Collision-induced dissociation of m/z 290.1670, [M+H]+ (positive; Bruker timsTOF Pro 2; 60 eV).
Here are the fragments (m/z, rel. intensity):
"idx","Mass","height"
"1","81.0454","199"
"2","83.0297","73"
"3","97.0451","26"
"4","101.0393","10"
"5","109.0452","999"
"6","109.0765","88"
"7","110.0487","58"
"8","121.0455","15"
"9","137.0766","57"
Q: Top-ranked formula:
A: C16H20FN3O
Q: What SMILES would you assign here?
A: CCn1ccnc1CNC(=O)C(C)(C)c1ccc(F)cc1
